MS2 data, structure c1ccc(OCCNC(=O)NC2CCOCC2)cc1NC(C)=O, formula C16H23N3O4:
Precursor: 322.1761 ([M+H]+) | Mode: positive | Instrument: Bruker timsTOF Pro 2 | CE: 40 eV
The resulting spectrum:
85.0650 (13)(C5H9O+)  87.0563 (22)(C3H7N2O+)  99.0560 (41)(C4H7N2O+)  102.0918 (17)(C5H12NO+)  110.0608 (61)(C6H8NO+)  152.0715 (100)(C8H10NO2+)  171.1140 (43)(C8H15N2O2+)  179.0829 (16)(C9H11N2O2+)
Collision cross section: 173.9
